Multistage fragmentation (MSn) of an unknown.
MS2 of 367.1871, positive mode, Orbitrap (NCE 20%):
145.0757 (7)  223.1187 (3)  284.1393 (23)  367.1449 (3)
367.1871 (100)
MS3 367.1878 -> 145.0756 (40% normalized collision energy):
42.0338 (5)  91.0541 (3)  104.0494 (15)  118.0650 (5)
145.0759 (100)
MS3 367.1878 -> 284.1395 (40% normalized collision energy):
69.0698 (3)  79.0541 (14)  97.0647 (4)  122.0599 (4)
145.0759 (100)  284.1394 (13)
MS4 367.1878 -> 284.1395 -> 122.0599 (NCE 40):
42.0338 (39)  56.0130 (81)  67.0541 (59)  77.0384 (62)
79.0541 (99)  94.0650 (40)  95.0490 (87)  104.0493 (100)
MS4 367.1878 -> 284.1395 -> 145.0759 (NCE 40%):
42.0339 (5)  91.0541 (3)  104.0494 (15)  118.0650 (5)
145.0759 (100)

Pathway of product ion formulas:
C19H23N6O2+ -(C10H14N4O2)-> C9H9N2+
C19H23N6O2+ -(C3H5N3)-> C16H18N3O2+ -(C9H10N2O)-> C7H8NO+
C19H23N6O2+ -(C3H5N3)-> C16H18N3O2+ -(C7H9NO2)-> C9H9N2+
Selected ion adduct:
[M+H]+
Which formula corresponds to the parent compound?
C19H22N6O2
Write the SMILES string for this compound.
Cn1ncnc1C(=O)NC1CC(Cn2ccnc2-c2ccccc2)CC1O
